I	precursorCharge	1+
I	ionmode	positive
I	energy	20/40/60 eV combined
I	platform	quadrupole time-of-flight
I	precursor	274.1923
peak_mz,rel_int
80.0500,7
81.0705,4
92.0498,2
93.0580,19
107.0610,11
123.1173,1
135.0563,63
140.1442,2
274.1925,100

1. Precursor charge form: [M+H]+
2. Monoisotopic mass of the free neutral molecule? 273.1841
3. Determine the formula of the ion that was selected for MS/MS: C16H24N3O+
4. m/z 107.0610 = C6H7N2+
5. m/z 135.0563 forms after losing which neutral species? C9H17N
6. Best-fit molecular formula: C16H23N3O
7. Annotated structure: C1CCC(C2CC2NC(=O)NCc2ccncc2)CC1
8. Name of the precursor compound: 3-[(1R,2S)-2-cyclohexylcyclopropyl]-1-[(pyridin-4-yl)methyl]urea
